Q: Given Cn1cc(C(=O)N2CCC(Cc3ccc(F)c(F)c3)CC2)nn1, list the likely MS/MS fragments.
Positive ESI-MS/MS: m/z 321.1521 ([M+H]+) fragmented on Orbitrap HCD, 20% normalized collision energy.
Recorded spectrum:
# m/z  Relative  Annotation
70.065  5  C4H8N+
84.044  100  C4H6NO+
181.082  2  C11H11F2+
210.109  65  C12H14F2N+
265.151  3
293.146  14
321.152  5  C16H19F2N4O+
